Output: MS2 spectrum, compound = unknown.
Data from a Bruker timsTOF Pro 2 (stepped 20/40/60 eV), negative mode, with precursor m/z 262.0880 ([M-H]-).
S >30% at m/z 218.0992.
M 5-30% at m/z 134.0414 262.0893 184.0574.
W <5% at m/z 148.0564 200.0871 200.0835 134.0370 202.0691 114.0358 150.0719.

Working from [M-H]-: M = 262.0880 + 1.0073 = 263.0953 Da.
There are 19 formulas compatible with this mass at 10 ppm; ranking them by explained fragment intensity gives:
C14H14FNO3 -1.9 ppm, 100%
C8H15FN5O2P +2.0 ppm, 98%
C7H11F2N7O2 +4.0 ppm, 98%
C9H17N3O4S +4.9 ppm, 97%
Result: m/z 200.0871 explained (C13H11FN-, C14H14FNO3); not explained (C7H11F2N7O2).
The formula C14H14FNO3 best accounts for the observed fragments, at -1.9 ppm and RDBE 8.
Product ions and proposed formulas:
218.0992 C13H13FNO-, loss of carbon dioxide (CO2)
184.0574 C12H7FN-, loss of C2H6O3
148.0564 C9H7FN-, loss of C5H6O3
134.0414 C8H5FN-, loss of C6H8O3
Fragment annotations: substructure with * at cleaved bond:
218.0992 *C1Cc2cc(F)ccc2N(C(=O)C2CC2)C1
148.0564 *C1Cc2cc(F)ccc2N(*)C1
Solution: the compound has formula C14H14FNO3 and SMILES c12ccc(F)cc1CC(C(=O)O)CN2C(=O)C1CC1.
